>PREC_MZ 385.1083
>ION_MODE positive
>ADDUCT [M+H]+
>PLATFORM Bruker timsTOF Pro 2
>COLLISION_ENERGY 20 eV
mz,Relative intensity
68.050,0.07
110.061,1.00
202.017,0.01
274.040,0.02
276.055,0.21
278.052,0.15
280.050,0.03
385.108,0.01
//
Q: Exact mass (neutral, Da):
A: 384.1007
Q: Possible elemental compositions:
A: C25H12N4O (-0.2 ppm), C18H22Cl2N2O3 (+0.7 ppm), C13H15F2N8O2P (-3.5 ppm), C15H26FO4PS2 (+4.2 ppm); 172 CHNOPSFCl formulas within 10 ppm
Q: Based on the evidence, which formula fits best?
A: C18H22Cl2N2O3
Q: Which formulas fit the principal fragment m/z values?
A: 276.055 C12H16Cl2NO2+, 110.061 C6H8NO+, 68.050 C4H6N+
Q: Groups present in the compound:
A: ester; tertiary amine; benzene ring; aryl chloride
Q: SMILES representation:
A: CCOC(=O)C(c1cc(Cl)cc(Cl)c1)N(CC)Cc1c(C)noc1C
